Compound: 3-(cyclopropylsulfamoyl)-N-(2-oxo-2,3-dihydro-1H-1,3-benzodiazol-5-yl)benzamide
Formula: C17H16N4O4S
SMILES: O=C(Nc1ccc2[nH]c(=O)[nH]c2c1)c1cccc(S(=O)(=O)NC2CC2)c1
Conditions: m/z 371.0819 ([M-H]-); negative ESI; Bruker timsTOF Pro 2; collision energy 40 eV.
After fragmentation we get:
120.012 3 C3H6NO2S-
146.036 11 C7H4N3O-
147.044 18
174.031 59 C8H4N3O2-
250.063 24 C14H8N3O2-
251.070 100
280.110 5
Ion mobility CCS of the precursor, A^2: 175.4
